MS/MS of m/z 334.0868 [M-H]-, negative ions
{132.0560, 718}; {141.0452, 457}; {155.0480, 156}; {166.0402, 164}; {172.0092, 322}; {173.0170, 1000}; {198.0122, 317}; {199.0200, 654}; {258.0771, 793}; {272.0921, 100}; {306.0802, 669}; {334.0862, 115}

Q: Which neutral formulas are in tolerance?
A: C23H13NO2 (-1.6 ppm), C12H21ClF3NO2S (+2.1 ppm), C11H21F3NO3PS (+2.7 ppm), C16H13N7S (-3.7 ppm); 42 CHNOPSFCl formulas within 5 ppm
Q: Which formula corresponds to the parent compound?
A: C16H13N7S
Q: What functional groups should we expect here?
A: benzene ring; pyridine; thiazole
Q: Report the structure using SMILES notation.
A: Cc1cccnc1Nc1nc(-c2cccc(-n3cnnn3)c2)cs1
Q: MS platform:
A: Orbitrap ID-X, MSn scans merged into one pseudo-MS2
Q: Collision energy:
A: stepped or merged NCE 20/30/40/60
